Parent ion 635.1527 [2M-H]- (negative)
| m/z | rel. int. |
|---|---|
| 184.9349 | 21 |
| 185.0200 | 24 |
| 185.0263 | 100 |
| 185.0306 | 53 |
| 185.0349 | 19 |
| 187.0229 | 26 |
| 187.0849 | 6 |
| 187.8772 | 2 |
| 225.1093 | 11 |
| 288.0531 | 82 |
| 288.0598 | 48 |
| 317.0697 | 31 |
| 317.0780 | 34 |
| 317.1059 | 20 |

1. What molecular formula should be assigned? C14H14N4O3S
2. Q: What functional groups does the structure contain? aniline nitrogen, sulfonamide, benzene ring
3. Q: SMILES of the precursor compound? c1cc2[nH]nnc2cc1NS(=O)(=O)c1cccc(OCC)c1
4. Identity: N-(1H-1,2,3-benzotriazol-5-yl)-3-ethoxybenzene-1-sulfonamide
5. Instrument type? Bruker timsTOF Pro 2
6. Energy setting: 60 eV
7. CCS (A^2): 277.3
